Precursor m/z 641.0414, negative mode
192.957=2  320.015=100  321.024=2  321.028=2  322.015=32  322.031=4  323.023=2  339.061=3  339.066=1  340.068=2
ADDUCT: [2M-H]-
FORMULA: C12H13ClFNO4S
INSTRUMENT: Bruker timsTOF Pro 2
COLLISION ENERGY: 20 eV
CCS: 227.7
